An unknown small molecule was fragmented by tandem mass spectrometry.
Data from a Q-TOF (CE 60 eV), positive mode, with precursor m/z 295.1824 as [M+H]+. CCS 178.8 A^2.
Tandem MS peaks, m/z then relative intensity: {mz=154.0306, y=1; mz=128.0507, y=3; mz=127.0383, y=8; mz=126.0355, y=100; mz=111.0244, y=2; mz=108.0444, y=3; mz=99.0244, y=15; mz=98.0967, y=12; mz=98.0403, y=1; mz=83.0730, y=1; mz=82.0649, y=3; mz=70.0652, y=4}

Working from [M+H]+: M = 295.1824 - 1.0073 = 294.1751 Da.
A 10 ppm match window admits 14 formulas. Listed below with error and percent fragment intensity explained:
C16H23FN2O2 +2.6 ppm, 95%
C11H24ClFN6 +5.5 ppm, 82%
C19H22N2O +6.5 ppm, 94%
C9H20F2N8O +7.9 ppm, 26%
C16H23FN2O2 and C19H22N2O explain the fragments about equally well. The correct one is C16H23FN2O2 (+2.6 ppm, RDBE 6).
Proposed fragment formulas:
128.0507 C6H7FNO+, loss of C10H17NO
126.0355 C6H5FNO+, loss of C10H19NO
98.0967 C6H12N+, loss of C10H12FNO2
70.0652 C4H8N+, loss of C12H16FNO2
Candidate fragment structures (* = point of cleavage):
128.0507 *Nc1ccc(O*)cc1F
126.0355 *Nc1ccc(O*)cc1F
98.0967 *C1CCCNC1C
70.0652 *CCNC(*)C
We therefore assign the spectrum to CC(C)Oc1ccc(NC(=O)C2CCCNC2C)c(F)c1, a compound of formula C16H23FN2O2.
